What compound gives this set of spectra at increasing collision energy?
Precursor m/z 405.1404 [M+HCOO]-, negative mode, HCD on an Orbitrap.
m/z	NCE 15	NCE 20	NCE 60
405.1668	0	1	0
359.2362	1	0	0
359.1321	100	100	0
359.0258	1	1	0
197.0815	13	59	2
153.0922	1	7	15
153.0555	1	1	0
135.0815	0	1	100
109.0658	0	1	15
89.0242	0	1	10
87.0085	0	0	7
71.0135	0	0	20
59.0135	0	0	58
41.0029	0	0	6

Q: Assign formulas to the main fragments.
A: 197.0815 C10H13O4-; 153.0922 C9H13O2-; 135.0815 C9H11O-; 109.0658 C7H9O-; 89.0242 C3H5O3-; 71.0135 C3H3O2-; 59.0135 C2H3O2-
Q: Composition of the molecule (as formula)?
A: C16H24O9
Q: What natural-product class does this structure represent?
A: Terpenoids; Monoterpenoids; Iridoids monoterpenoids
Q: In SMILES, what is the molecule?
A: CC1CCC2C(C(=O)O)=COC(OC3OC(CO)C(O)C(O)C3O)C12
Q: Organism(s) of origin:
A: Argylia radiata, Nepeta cataria, Pedicularis verticillata, Pedicularis kansuensis, among others
